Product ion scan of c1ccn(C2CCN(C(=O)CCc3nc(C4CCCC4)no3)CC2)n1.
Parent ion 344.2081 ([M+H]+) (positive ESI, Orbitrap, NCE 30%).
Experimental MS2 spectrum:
84.081:156 94.065:103 100.039:143 125.035:191 138.092:79 152.118:252 165.066:999 166.087:101 179.070:213 193.097:241 206.129:93 234.124:715
